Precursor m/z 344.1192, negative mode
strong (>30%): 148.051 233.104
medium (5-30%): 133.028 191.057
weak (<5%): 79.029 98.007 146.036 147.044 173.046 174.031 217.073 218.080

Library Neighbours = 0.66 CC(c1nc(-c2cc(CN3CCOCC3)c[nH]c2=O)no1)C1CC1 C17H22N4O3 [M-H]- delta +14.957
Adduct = [M-H]-
Neutral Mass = 345.1259
Candidate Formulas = C16H25ClNO3P (+1.2 ppm), C16H19N5O2S (+1.5 ppm), C11H14F3N9O (-2.5 ppm), C15H21ClFN3O3 (+2.7 ppm), C12H23Cl2F2N5 (-9.8 ppm); 66 CHNOPSFCl formulas within 10 ppm
Formula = C16H19N5O2S
Fragments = 233.104 C11H13N4O2-; 191.057 C8H7N4O2-; 148.051 C7H6N3O-
Smiles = CC(C)N(CCc1nccs1)C(=O)c1cnc2c(cnn2C)c1O
Instrument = Bruker timsTOF Pro 2
Collision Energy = 40 eV
Ccs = 183.5
